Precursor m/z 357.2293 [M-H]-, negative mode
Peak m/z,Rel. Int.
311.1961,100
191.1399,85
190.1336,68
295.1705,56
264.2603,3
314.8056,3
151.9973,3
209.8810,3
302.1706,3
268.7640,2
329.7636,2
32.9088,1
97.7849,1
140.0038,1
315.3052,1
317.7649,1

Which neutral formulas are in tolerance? C20H38OS2 (+0.5 ppm), C20H30N4O2 (-0.8 ppm), C17H34ClF3N2 (+0.9 ppm), C12H32ClFN8O (-1.6 ppm); 23 CHNOPSFCl formulas within 10 ppm
Neutral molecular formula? C20H30N4O2
Annotated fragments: 190.1336 C11H16N3-
Moieties: amide, pyridine, pyrrolidine, pyrazole
Structure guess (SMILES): c1(=O)[nH]n(C)c2nc(C)c(CCC(=O)N3CCC(CC(C)C)C3)c(C)c12
Common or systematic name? 1,4,6-trimethyl-5-{3-[3-(2-methylpropyl)pyrrolidin-1-yl]-3-oxopropyl}-1H,2H,3H-pyrazolo[3,4-b]pyridin-3-one
Which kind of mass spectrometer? Bruker timsTOF Pro 2
Energy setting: 40 eV
CCS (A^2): 193.3
